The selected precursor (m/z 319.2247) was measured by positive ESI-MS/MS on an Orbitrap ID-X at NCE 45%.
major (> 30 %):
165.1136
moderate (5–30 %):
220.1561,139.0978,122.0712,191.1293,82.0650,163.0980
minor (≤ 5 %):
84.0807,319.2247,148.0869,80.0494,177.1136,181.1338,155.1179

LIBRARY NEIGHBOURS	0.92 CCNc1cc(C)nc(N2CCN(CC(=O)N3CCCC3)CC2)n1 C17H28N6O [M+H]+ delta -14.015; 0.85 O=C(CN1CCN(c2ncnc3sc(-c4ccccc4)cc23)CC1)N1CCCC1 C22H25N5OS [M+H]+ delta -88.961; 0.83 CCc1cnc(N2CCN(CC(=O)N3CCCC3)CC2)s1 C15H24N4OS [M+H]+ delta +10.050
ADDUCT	[M+H]+
FORMULA	C16H26N6O
FRAGMENTS	220.1561 C11H18N5+; 191.1293 C10H15N4+; 165.1136 C8H13N4+; 139.0978 C6H11N4+; 122.0712 C6H8N3+
SMILES	CN(C)c1ccc(N2CCN(CC(=O)N3CCCC3)CC2)nn1
